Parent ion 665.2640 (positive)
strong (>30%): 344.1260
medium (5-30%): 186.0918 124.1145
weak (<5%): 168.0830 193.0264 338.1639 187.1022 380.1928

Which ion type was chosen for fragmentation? [2M+Na]+. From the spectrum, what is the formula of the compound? C17H20FNO4. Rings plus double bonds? 8. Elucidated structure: COc1ccc(C(=O)N2C(C(=O)O)CC3CCCCC32)cc1F. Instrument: Bruker timsTOF Pro 2. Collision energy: 60 eV. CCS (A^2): 258.6.
